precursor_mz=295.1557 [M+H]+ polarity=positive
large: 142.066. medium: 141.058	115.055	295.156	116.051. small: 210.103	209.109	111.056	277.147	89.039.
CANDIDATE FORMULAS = C17H18N4O (+1.2 ppm), C16H22O5 (+5.8 ppm), C13H24ClFN2O2 (-8.9 ppm); 20 CHNOPSFCl formulas within 10 ppm
FORMULA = C17H18N4O
GROUPS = alcohol, secondary amine, benzene ring, pyridine, pyrazole
SMILES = OC1CC(NCc2ccc3ncccc3c2)C1n1cccn1
NAME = (1R,2R,3S)-2-(1H-pyrazol-1-yl)-3-{[(quinolin-6-yl)methyl]amino}cyclobutan-1-ol
INSTRUMENT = Bruker timsTOF Pro 2
COLLISION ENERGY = 20/40/60 eV combined
CCS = 170.5
